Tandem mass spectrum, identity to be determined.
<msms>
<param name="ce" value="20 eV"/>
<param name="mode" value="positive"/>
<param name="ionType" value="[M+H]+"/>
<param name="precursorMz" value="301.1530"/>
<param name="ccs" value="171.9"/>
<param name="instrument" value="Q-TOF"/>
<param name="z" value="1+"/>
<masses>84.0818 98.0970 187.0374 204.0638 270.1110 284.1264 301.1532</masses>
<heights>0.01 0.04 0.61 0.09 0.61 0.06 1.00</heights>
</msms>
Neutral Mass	300.1449
Precursor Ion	C15H20F3N2O+
Neutral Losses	CH5N (methylamine) to 270.1110
Formula	C15H19F3N2O
Smiles	Cc1ccc(C(=O)N(C)C2(CN)CCC2)cc1C(F)(F)F
